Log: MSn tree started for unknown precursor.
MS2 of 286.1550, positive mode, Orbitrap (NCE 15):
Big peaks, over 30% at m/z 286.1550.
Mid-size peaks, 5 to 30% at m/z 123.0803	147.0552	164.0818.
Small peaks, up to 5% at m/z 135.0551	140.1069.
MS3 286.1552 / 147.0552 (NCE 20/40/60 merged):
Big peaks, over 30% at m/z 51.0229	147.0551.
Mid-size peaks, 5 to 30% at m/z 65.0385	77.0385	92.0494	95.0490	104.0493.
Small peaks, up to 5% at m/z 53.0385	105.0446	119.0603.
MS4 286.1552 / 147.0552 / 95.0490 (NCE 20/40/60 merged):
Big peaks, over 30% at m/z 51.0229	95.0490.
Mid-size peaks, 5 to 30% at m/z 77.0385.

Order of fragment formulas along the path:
C16H20N3O2+, minus C8H13NO gives C8H7N2O+, minus C2N2 gives C6H7O+
{"adduct": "[M+H]+", "formula": "C16H19N3O2", "smiles": "Nc1noc2cc(CNC(=O)C3CC34CCCC4)ccc12", "name": "N-[(3-amino-1,2-benzoxazol-6-yl)methyl]spiro[2.4]heptane-1-carboxamide"}
